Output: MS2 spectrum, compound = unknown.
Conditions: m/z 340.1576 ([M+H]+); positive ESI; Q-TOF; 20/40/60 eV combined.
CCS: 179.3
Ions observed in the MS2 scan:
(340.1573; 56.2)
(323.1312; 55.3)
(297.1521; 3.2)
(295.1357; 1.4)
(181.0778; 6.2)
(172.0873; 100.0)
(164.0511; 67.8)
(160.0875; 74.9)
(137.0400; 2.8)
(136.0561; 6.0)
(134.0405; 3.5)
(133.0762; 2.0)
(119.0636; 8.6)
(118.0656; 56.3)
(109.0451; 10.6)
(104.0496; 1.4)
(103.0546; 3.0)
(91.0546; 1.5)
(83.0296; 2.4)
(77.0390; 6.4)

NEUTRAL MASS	339.1495
PRECURSOR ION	C18H19FN5O+
FRAGMENTS	323.1312 C18H16FN4O+; 181.0778 C9H10FN2O+; 172.0873 C10H10N3+; 164.0511 C9H7FNO+; 136.0561 C8H7FN+; 118.0656 C8H8N+; 109.0451 C7H6F+; 77.0390 C6H5+
NEUTRAL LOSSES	H3N (ammonia) to 323.1312
DIAGNOSTIC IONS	109.0451 = fluorobenzyl, 77.0390 = phenyl
FORMULA	C18H18FN5O
RDBE	12
GROUPS	amide; aniline nitrogen; benzene ring; aryl fluoride
SMILES	Cc1cc(NCc2nnc(-c3ccccc3)n2C)c(C(N)=O)cc1F
